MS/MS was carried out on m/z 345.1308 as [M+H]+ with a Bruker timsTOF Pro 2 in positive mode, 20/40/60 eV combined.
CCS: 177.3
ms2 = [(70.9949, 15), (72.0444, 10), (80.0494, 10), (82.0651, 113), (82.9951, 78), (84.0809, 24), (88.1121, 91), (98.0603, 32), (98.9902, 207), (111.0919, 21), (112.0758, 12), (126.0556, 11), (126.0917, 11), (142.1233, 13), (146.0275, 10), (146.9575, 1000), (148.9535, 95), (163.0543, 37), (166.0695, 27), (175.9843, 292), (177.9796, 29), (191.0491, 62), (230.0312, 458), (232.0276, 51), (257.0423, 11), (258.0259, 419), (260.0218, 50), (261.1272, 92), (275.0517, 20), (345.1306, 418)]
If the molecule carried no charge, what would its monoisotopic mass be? 344.1228
Formula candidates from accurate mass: C15H24N2O3S2 (+2.0 ppm), C9H18F2N6O6 (-6.0 ppm), C14H23F3O4S (-9.9 ppm); 80 CHNOPSFCl formulas within 10 ppm
So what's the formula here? C15H24N2O3S2
Loss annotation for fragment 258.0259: C5H13N
Diagnostic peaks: 84.0809 = tetrahydropyridinium (piperidine type)
rdbe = 5
Proposed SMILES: CCC(CC)NC(=O)C1CCN(S(=O)(=O)c2cccs2)CC1
